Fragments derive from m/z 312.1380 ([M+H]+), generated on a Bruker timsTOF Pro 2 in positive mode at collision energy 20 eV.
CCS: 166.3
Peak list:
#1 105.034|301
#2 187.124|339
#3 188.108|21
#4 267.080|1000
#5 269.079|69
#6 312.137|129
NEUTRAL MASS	311.1304
PRECURSOR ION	C14H22N3O3S+
DIAGNOSTIC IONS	105.034 = benzoyl
FORMULA	C14H21N3O3S
SMILES	CN(C)S(=O)(=O)NC1CCCN(C(=O)c2ccccc2)C1
